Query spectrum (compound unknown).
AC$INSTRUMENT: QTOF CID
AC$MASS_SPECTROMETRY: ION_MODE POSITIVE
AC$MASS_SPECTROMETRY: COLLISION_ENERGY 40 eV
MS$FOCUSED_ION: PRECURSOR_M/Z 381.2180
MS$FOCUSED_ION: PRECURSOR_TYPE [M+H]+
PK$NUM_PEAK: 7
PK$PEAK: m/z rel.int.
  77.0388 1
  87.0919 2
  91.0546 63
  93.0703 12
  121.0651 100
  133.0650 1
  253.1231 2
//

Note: [M+H]+ assumed; M = 381.2180 - 1.0073 = 380.2107 Da.
Tolerance 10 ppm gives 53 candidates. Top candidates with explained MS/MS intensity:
C16H28N8OS +0.1 ppm, 100%
C20H29FN2O4 -1.1 ppm, 100%
C23H28N2O3 +1.9 ppm, 100%
C18H29ClN6O +4.2 ppm, 100%
C16H25FN8O2 +6.0 ppm, 100%
Peak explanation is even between C23H28N2O3 and C16H28N8OS. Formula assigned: C23H28N2O3 (+1.9 ppm, RDBE 11).
Top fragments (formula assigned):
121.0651 C8H9O+, loss of C15H20N2O2
93.0703 C7H9+, loss of C16H20N2O3
91.0546 C7H7+, loss of C16H22N2O3; benzyl/tropylium
Observed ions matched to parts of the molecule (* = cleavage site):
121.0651 *Cc1ccccc1OC
93.0703 *Cc1ccccc1*
91.0546 *Cc1ccccc1*
Conclusion: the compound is COc1ccccc1CN1CCN(C(=O)CC2CCOc3ccccc32)CC1, formula C23H28N2O3.
